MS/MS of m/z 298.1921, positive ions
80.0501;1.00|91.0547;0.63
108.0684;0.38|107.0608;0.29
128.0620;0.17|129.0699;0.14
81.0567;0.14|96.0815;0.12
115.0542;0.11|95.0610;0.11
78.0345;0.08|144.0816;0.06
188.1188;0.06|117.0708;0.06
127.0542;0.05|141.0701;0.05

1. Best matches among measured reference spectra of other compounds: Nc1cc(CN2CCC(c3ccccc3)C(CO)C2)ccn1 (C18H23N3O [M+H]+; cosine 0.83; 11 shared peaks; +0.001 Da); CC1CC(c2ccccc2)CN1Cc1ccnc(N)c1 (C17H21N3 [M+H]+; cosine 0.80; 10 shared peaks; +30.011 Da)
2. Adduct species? [M+H]+
3. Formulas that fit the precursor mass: C18H23N3O (+2.4 ppm), C11H20FN9 (+7.6 ppm), C14H29ClFNO2 (-7.6 ppm); 15 CHNOPSFCl formulas within 10 ppm
4. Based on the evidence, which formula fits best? C18H23N3O
5. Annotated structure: c1cccc(C2(CO)CCCN(Cc3ccnc(N)c3)C2)c1
6. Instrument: Bruker timsTOF Pro 2
7. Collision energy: 60 eV
8. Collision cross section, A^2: 171.2
